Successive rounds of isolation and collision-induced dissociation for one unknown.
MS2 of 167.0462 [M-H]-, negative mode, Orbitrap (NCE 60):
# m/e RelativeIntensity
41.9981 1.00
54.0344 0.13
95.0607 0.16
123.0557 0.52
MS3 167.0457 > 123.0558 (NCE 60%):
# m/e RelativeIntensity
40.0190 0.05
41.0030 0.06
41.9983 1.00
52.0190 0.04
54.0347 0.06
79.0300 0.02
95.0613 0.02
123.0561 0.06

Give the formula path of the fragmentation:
C7H7N2O3- -(CO2)-> C6H7N2O-
Question: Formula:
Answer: C7H8N2O3
Question: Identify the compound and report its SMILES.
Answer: Cc1nc(C(=O)O)c(=O)[nH]c1C
